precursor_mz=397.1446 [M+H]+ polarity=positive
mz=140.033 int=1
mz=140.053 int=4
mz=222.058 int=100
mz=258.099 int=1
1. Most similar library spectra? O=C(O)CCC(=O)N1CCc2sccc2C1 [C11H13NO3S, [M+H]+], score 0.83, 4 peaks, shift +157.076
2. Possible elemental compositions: C17H29ClO6S (0.0 ppm), C19H20N6O2S (+1.2 ppm), C16H26F6S2 (-1.7 ppm), C24H22F2OS (+3.5 ppm); 75 CHNOPSFCl formulas within 5 ppm
3. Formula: C19H20N6O2S
4. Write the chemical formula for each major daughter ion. 222.058 C11H12NO2S+; 140.053 C7H10NS+
5. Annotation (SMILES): s1ccc2c1CCN(C(=O)CCC(=O)Nc1cccc(-c3nnnn3C)c1)C2
6. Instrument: Orbitrap ID-X
7. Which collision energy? NCE 15%
